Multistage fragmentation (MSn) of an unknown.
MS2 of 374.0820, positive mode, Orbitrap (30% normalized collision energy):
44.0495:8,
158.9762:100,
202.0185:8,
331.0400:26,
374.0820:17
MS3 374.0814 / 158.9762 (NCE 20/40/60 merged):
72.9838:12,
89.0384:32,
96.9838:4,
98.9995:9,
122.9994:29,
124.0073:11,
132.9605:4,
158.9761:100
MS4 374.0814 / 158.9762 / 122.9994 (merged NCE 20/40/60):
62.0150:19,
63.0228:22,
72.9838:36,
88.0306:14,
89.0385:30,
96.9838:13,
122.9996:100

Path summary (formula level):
C19H18Cl2N3O+, minus C12H13N3O gives C7H5Cl2+, minus ClH gives C7H4Cl+
PRECURSOR_TYPE: [M+H]+
Empirical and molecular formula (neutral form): C19H17Cl2N3O
Top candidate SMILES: CN1CC(c2nc3ccccc3n2Cc2ccc(Cl)c(Cl)c2)CC1=O
